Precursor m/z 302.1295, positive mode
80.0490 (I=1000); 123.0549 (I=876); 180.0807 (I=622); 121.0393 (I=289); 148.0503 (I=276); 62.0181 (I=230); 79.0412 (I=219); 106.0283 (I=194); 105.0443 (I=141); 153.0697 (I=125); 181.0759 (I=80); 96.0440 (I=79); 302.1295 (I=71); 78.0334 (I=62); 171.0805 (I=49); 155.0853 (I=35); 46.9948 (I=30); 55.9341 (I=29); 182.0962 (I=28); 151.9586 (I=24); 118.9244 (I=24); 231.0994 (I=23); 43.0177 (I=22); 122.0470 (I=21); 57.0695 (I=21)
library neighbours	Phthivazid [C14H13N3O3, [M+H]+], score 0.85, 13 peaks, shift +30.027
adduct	[M+H]+
formula	C19H15N3O
fragments	180.0807 C13H10N+; 148.0503 C7H6N3O+; 123.0549 C6H7N2O+; 121.0393 C6H5N2O+; 106.0283 C6H4NO+; 105.0443 C6H5N2+; 80.0490 C5H6N+; 79.0412 C5H5N+
rdbe	14
smiles	O=C(NN=Cc1ccc2c3c(cccc13)CC2)c1cccnc1
instrument	Orbitrap ID-X
collision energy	NCE 45%
